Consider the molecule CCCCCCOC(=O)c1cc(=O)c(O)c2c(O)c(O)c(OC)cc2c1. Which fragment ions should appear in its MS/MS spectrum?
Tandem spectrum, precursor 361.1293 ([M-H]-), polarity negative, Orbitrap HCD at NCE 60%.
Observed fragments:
133.029 = 26, 161.024 = 88, 174.032 = 10 <C10H6O3->, 177.019 = 10, 189.019 = 100 <C10H5O4->, 190.027 = 11 <C10H6O4->, 202.998 = 29, 207.029 = 15, 217.013 = 14 <C11H5O5->, 261.112 = 16 <C15H17O4->, 317.102 = 14 <C17H17O6->
